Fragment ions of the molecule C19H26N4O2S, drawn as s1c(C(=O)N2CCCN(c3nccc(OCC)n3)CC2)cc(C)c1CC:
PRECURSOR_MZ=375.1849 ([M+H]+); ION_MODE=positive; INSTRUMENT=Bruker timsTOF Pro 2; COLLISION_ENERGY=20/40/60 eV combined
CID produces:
30-100% at m/z 153.037	375.186.
5-30% at m/z 91.055	110.019	138.014	249.135.
